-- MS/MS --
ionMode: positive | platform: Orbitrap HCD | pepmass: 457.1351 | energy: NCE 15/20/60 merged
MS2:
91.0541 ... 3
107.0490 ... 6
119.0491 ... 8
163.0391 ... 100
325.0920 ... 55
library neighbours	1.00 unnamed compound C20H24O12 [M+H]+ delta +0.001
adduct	[M+H]+
formula	C20H24O12
precursor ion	C20H25O12+
rdbe	9
class	Coumarin glycosides
np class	Shikimates and Phenylpropanoids > Coumarins > Simple coumarins
groups	alcohol, glycoside, benzene ring
smiles	c1cc2ccc(=O)oc2cc1OC1OC(COC2OCC(O)(CO)C2O)C(O)C(O)C1O
name	apiosylskimmin
reported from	Phlojodicarpus villosus, Angelica pubescens and others
